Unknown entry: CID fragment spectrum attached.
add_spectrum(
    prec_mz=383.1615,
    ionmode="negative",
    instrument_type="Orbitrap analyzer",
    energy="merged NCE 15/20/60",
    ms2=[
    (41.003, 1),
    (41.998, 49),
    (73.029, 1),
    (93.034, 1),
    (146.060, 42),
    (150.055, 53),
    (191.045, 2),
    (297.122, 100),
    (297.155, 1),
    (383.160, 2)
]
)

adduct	[M-H]-
formula	C21H24N2O5
smiles	COC(=O)CCNC(=O)C(Cc1ccccc1)NC(=O)c1ccc(OC)cc1
